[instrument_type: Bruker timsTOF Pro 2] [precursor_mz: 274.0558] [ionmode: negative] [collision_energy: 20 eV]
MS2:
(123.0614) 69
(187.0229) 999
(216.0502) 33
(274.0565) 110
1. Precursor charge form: [M-H]-
2. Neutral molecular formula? C11H14FNO4S
3. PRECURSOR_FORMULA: C11H13FNO4S-
4. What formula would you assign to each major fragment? 216.0502 C9H11FNO2S-, 123.0614 C8H8F-
5. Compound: 2-(N-methyl-4-fluoro-3,5-dimethylbenzenesulfonamido)acetic acid
6. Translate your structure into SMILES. Cc1cc(S(=O)(=O)N(C)CC(=O)O)cc(C)c1F
